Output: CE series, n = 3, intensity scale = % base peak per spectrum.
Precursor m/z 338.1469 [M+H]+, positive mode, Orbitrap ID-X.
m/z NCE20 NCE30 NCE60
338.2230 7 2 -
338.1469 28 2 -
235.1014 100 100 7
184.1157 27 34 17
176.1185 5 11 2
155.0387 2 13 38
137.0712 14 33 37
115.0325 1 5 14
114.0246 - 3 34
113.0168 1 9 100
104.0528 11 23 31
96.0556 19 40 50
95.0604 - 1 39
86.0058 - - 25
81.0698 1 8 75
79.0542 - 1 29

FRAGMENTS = 235.1014 C11H15N4S+; 184.1157 C10H18NS+; 155.0387 C5H7N4S+; 104.0528 C4H10NS+; 86.0058 C3H4NS+; 81.0698 C6H9+; 79.0542 C6H7+
FORMULA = C15H23N5S2
SMILES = C1CCCC1(CNc1nn2cc(C)nc2s1)N1CCSCC1
